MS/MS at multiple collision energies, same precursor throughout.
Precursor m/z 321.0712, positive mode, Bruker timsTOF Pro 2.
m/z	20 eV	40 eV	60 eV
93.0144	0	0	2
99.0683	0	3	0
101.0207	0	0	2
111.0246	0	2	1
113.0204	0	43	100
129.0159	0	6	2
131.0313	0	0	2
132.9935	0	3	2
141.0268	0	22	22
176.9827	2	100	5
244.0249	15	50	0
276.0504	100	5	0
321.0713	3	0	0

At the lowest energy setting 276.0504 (C11H12F2NO3S+) is the base peak; at the highest, 113.0204 (C6H3F2+) is.
1. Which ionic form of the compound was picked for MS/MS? [M+H]+
2. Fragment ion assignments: 276.0504 C11H12F2NO3S+, 244.0249 C10H8F2NO2S+, 176.9827 C6H3F2O2S+, 113.0204 C6H3F2+
3. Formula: C12H14F2N2O4S
4. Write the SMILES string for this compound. c1(S(=O)(=O)N2CC(OC)CC2C(N)=O)cccc(F)c1F
